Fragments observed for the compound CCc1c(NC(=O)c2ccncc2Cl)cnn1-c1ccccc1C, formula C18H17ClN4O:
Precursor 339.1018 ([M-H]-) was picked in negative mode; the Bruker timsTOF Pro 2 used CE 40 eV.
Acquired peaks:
m/e	Relative
111.996	100
156.081	3
162.036	3
171.091	8
183.092	8
212.028	2
CCS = 184.4
